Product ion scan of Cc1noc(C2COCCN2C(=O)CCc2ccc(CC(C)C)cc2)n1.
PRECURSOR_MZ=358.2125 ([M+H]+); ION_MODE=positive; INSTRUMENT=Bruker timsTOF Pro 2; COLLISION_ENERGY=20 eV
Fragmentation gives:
+++ (>30%):
170.093 [C7H12N3O2+]; 86.060 [C4H8NO+]; 147.118 [C11H15+]
++ (5-30%):
161.133 [C12H17+]; 133.065 [C9H9O+]; 358.214 [C20H28N3O3+]; 274.181 [C17H24NO2+]; 189.128 [C13H17O+]
